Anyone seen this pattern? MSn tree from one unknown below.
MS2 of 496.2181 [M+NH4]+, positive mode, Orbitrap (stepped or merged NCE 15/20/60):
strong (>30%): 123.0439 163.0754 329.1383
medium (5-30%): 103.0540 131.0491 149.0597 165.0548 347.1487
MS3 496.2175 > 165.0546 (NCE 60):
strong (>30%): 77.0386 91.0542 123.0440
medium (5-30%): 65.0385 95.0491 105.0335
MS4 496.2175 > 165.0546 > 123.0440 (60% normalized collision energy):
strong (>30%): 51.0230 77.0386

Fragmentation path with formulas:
C24H34NO10+ -(C15H25NO7)-> C9H9O3+ -(C2H2O)-> C7H7O2+
Neutral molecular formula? C24H30O10. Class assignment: Linear diarylheptanoids. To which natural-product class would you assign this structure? Shikimates and Phenylpropanoids > Diarylheptanoids. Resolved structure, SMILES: O=C(CCc1ccc(O)c(O)c1)CC(CCc1ccc(O)c(O)c1)OC1OCC(O)C(O)C1O. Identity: Oregonin.
